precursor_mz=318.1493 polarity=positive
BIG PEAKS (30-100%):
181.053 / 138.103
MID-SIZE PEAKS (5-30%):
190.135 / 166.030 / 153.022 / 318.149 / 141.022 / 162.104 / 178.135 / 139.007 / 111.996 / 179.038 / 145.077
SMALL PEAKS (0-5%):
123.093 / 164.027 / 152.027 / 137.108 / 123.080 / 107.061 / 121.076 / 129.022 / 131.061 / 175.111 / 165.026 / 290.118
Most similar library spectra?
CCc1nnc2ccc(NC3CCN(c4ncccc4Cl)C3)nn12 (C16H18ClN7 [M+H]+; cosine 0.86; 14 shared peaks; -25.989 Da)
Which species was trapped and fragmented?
[M+H]+
neutral_monoisotopic_mass:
317.1407
Composition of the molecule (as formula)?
C16H20ClN5
Major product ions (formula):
190.135 C11H16N3+; 181.053 C9H10ClN2+; 178.135 C10H16N3+; 166.030 C8H7ClN2+; 153.022 C7H6ClN2+; 141.022 C6H6ClN2+; 139.007 C6H4ClN2+; 138.103 C7H12N3+
Please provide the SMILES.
N1(c2ncccc2Cl)CCC(Nc2cc(CC)nc(C)n2)C1
Instrument:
Bruker timsTOF Pro 2
Which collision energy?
40 eV
